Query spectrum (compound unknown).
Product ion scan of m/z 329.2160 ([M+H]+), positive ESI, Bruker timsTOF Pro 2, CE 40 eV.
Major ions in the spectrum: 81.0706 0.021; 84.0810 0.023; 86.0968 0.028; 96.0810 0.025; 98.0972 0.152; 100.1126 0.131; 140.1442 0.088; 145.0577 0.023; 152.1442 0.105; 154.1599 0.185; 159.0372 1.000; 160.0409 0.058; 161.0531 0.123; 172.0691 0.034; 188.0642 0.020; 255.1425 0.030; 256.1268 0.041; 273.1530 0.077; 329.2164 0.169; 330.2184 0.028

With [M+H]+ as the ion type, we get M = 329.2160 - 1.0073 = 328.2087.
Within 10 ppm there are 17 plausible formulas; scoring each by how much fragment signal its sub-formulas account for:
C11H24N10O2 +1.1 ppm, 35%
C16H26F2N4O +3.8 ppm, 93%
C10H28N6O6 +5.2 ppm, 60%
C15H28N4O4 -7.1 ppm, 35%
C19H25FN4 +7.3 ppm, 40%
Formula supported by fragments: C16H26F2N4O, +3.8 ppm, RDBE 5.
Interpretation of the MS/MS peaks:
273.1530 C12H19F2N4O+, loss of butene (C4H8)
256.1268 C12H16F2N3O+, loss of C4H11N
161.0531 C6H7F2N2O+, loss of C10H20N2
159.0372 C6H5F2N2O+, loss of C10H22N2
154.1599 C10H20N+, loss of C6H7F2N3O
152.1442 C10H18N+, loss of C6H9F2N3O
140.1442 C9H18N+, loss of C7H9F2N3O
100.1126 C6H14N+, loss of C10H13F2N3O
98.0972 C6H12N+, loss of C10H15F2N3O
What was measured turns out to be CC(C)CN1CCCC(CNC(=O)c2cc(C(F)F)n(C)n2)C1, i.e. C16H26F2N4O.
